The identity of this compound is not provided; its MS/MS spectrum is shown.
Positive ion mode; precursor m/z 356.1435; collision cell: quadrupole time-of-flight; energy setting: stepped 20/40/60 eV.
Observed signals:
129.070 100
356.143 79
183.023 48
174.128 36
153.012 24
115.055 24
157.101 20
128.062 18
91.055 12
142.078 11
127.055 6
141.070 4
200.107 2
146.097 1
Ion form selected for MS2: [M+H]+. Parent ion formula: C19H22N3O2S+. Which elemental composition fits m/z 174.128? C12H16N+. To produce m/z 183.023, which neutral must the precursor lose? C12H15N. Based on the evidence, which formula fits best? C19H21N3O2S. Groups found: urea; benzene ring; thiazole. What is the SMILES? O=C(Nc1nc2c(s1)COCC2)N1Cc2ccccc2C2(CCC2)C1.
